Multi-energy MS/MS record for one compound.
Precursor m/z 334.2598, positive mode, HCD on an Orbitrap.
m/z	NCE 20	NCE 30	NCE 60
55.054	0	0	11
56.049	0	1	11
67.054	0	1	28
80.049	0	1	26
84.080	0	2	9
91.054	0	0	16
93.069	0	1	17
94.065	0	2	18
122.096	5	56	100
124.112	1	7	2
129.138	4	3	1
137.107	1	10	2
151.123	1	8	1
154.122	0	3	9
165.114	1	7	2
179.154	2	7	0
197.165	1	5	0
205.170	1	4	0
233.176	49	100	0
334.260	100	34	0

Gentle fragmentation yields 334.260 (C18H32N5O+) as the main ion, while stronger fragmentation makes 122.096 (C8H12N+) the main ion.
Adduct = [M+H]+
Formula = C18H31N5O
Smiles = c1c(CN2CCC(NC3CCOCC3)CC2)nnn1C1CCCC1
Name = 1-[(1-cyclopentyl-1H-1,2,3-triazol-4-yl)methyl]-N-(oxan-4-yl)piperidin-4-amine
